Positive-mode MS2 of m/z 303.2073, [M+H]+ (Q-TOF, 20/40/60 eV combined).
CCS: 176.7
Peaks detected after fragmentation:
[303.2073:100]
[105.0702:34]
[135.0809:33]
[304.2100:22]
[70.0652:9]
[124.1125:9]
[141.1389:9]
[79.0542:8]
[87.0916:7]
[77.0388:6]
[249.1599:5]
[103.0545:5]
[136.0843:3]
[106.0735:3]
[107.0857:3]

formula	C18H26N2O2
smiles	COc1ccc(C)cc1CC(=O)NC1CCN(CC2CC2)C1
